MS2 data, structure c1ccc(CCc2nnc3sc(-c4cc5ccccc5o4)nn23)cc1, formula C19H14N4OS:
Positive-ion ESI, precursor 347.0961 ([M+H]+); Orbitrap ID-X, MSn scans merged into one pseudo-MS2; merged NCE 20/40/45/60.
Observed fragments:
347.0959:87 [C19H15N4OS+], 256.0414:10 [C12H8N4OS+], 216.0591:4, 161.0054:8, 157.0395:100, 149.0054:5, 130.0399:16, 129.0446:39, 121.0105:5, 120.0443:6, 102.0337:8, 95.0491:11, 89.0385:4 [C7H5+], 77.0385:27 [C6H5+], 75.0229:8 [C6H3+], 51.0230:29
